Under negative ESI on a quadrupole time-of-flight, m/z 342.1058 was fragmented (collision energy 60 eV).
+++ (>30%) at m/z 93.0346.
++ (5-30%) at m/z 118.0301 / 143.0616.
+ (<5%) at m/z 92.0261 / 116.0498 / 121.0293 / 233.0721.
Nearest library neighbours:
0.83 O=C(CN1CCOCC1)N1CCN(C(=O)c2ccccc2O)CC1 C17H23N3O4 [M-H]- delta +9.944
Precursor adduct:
[M-H]-
Deduce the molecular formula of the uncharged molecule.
C18H15F2N3O2
Label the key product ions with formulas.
143.0616 C9H7N2-, 121.0293 C7H5O2-, 118.0301 C7H4NO-, 93.0346 C6H5O-
Rings/DBs:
12
Top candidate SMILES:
O=C(NCc1ccc(-n2cccn2)cc1)c1ccccc1OC(F)F
